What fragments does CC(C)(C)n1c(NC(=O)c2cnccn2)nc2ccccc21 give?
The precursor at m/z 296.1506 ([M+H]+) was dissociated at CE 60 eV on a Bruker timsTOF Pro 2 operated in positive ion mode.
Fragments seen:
222.078:22[C12H8N5+] 160.051:999[C8H6N3O+] 132.056:304[C7H6N3+] 117.045:64[C7H5N2+] 105.045:105 92.050:54 90.034:38 81.045:159[C4H5N2+] 79.030:266[C4H3N2+]
CCS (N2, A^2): 165.5
